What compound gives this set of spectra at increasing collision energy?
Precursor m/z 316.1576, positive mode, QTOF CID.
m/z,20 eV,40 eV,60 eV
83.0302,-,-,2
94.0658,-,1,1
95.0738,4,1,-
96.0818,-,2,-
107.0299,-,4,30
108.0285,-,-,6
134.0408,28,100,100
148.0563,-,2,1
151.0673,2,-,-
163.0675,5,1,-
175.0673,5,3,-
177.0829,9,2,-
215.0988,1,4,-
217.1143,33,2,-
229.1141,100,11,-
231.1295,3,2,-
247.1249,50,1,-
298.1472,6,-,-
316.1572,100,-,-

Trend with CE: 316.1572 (C16H19FN5O+) dominant early, 134.0408 (C8H5FN+) dominant late.
The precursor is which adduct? [M+H]+. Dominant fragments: 247.1249 C14H16FN2O+; 229.1141 C14H14FN2+; 217.1143 C13H14FN2+; 134.0408 C8H5FN+; 107.0299 C7H4F+. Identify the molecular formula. C16H18FN5O. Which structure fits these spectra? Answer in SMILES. N#Cc1cc(F)ccc1CN1CCCC(O)(Cn2ccnn2)C1.
